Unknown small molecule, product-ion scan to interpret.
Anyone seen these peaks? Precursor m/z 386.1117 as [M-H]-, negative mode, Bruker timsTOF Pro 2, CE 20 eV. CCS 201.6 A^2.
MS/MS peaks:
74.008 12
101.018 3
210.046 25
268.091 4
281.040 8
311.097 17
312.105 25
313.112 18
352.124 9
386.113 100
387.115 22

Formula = C18H21N5OS2
Smiles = Cc1cccc(Cc2sc(NC(=O)N(C)Cc3nnc(C)s3)nc2C)c1
